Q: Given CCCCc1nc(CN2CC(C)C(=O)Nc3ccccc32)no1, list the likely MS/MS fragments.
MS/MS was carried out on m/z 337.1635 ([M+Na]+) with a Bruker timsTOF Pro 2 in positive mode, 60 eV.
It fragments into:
W (≤ 5 %): m/z 77.0383	131.0633	132.0645
M (5–30 %): m/z 92.0498	106.0660	107.0680	116.0510	118.0527	119.0595	132.0697
S (> 30 %): m/z 133.0772
